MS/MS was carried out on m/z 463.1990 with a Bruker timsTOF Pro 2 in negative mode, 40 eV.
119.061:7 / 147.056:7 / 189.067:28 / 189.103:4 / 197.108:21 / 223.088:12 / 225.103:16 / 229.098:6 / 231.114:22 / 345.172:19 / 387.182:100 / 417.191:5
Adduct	[M+HCOO]-
Neutral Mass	418.2005
Formula	C24H26N4O3
Fragments	387.182 C23H23N4O2-; 231.114 C13H15N2O2-; 189.067 C10H9N2O2-
Name	(2S,3S)-2-(1-benzyl-1H-pyrazol-5-yl)-N-[(3-acetamidophenyl)methyl]oxolane-3-carboxamide
Smiles	CC(=O)Nc1cccc(CNC(=O)C2CCOC2c2ccnn2Cc2ccccc2)c1
